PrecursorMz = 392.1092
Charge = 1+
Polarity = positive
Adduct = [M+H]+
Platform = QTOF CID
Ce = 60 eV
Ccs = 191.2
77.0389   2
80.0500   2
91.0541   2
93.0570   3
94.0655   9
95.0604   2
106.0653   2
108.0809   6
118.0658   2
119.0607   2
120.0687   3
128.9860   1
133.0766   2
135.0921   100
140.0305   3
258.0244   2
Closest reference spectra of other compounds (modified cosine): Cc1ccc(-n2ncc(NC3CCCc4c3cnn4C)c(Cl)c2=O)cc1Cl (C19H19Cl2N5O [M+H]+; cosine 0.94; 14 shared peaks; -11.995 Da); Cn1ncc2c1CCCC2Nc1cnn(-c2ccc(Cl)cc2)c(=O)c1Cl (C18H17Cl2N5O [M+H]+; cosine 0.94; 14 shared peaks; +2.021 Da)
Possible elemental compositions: C15H25ClF3NOS2 (+0.3 ppm), C18H16ClF2N5O (+2.0 ppm), C21H15ClFN5 (+4.9 ppm), C21H17N3O3S (+7.3 ppm), C24H13F4N (+9.0 ppm); 150 CHNOPSFCl formulas within 10 ppm
Formula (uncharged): C18H16ClF2N5O
Give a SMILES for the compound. Cn1ncc2c1CCCC2Nc1cnn(-c2ccc(F)cc2F)c(=O)c1Cl
